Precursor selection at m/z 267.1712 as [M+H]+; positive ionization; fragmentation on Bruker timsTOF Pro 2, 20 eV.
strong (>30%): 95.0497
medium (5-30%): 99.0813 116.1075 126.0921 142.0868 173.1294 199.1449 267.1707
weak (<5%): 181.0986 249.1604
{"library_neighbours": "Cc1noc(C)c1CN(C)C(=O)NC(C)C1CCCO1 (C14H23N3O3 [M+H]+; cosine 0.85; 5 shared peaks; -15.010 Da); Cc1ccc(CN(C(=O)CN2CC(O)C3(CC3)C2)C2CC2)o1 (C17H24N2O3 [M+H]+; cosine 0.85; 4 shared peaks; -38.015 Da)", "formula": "C14H22N2O3", "smiles": "CC(c1ccco1)N(C)C(=O)NCC1CCOCC1"}
